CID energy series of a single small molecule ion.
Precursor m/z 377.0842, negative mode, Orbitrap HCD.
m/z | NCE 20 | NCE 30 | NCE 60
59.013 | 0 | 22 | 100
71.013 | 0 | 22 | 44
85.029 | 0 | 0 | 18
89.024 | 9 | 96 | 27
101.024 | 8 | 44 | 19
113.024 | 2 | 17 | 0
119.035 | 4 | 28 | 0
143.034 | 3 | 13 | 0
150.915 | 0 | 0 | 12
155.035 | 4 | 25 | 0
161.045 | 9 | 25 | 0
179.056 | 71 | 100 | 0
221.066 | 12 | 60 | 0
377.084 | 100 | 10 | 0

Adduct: [M+Cl]-
Fragments: 221.066 C8H13O7-; 179.056 C6H11O6-; 161.045 C6H9O5-; 155.035 C7H7O4-; 143.034 C6H7O4-; 119.035 C4H7O4-; 113.024 C5H5O3-; 101.024 C4H5O3-
Formula: C12H22O11
Class: Fatty acyl glycosides
Smiles: O=CC(O)C(O)C(O)C(O)COC1OC(CO)C(O)C(O)C1O
Name: Melibiose, pure
